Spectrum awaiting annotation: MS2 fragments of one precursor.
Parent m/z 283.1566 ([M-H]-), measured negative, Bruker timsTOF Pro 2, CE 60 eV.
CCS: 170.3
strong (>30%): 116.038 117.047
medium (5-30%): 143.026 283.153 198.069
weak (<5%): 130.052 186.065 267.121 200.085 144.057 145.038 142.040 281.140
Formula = C16H20N4O
Smiles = CC1CN2CCCC2CN1C(=O)c1c[nH]c2cccnc12
